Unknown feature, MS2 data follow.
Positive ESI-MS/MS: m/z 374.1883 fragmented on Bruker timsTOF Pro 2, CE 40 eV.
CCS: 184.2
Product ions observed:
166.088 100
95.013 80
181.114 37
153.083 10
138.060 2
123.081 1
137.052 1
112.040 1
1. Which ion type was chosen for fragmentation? [M+H]+
2. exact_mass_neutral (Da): 373.1802
3. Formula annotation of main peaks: 181.114 C10H14FN2+; 153.083 C8H10FN2+
4. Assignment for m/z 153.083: C8H10FN2+
5. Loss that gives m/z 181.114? C10H11NO3
6. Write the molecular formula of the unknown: C20H24FN3O3
7. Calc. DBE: 10
8. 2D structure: CC(C)C(NC(=O)c1ccco1)C(=O)N1CCCN(C)c2ccc(F)cc21
